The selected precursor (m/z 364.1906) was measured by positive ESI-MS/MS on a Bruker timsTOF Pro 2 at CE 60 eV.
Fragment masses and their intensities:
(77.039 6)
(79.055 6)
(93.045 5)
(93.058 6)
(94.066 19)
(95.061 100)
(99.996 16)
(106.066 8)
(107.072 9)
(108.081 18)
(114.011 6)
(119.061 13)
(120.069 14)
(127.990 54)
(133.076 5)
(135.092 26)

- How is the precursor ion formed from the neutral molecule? [M+H]+
- Composition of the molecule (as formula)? C18H26ClN5O
- Molecular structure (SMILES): CCN1CCCC(CN(C)C(=O)c2cc(Cl)c[nH]2)C1c1cnn(C)c1
